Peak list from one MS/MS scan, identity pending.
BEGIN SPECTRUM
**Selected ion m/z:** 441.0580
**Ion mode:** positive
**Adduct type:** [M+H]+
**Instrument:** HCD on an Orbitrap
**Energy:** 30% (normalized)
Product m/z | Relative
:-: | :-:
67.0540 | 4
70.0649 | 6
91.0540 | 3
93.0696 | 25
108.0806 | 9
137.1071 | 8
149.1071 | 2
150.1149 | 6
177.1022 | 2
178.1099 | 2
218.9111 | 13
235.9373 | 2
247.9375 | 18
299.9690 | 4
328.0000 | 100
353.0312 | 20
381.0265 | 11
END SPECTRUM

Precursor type [M+H]+; M(neutral) = 441.0580 - 1.0073 = 440.0507 Da.
The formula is C17H21BrN4O3S (-2.4 ppm, RDBE 9).
Identify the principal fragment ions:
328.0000 C13H15BrNO2S+, loss of C4H7N3O
299.9690 C11H11BrNO2S+, loss of C6H11N3O
247.9375 C7H7BrNO2S+, loss of C10H15N3O
218.9111 C6H4BrO2S+, loss of C11H18N4O
108.0806 C7H10N+, loss of C10H12BrN3O3S
93.0696 C7H9+, loss of C10H13BrN4O3S
70.0649 C4H8N+, loss of C13H14BrN3O3S; pyrrolinium (proline/pyrrolidine immonium)
67.0540 C5H7+, loss of C12H15BrN4O3S
Proposed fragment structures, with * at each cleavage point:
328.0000 *C1CC2CCC(C1)N2S(=O)(=O)c1ccccc1Br
218.9111 *S(=O)(=O)c1ccccc1Br
108.0806 *C1CC2CCC(C1)N2*
Pretty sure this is COCc1cn(C2CC3CCC(C2)N3S(=O)(=O)c2ccccc2Br)nn1 - formula checks out as C17H21BrN4O3S.
